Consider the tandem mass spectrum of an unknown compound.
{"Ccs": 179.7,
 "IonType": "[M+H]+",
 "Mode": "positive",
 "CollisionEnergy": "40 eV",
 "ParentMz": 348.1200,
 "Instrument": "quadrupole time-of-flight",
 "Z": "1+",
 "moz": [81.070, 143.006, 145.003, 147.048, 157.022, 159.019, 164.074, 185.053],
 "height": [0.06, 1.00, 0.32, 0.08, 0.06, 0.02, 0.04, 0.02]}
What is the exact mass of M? 347.1122. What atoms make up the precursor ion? C16H24ClFNO2S+. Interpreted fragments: 157.022 C8H7ClF+, 147.048 C6H11O2S+, 143.006 C7H5ClF+. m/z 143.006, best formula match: C7H5ClF+. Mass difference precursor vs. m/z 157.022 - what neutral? C8H17NO2S. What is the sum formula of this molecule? C16H23ClFNO2S. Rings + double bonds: 5. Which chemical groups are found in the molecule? sulfone; secondary amine; benzene ring; aryl fluoride; aryl chloride. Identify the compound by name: 4-({[1-(4-chloro-2-fluorophenyl)-2-methylpropyl]amino}methyl)-1lambda6-thiane-1,1-dione. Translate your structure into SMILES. O=S1(=O)CCC(CNC(c2ccc(Cl)cc2F)C(C)C)CC1.
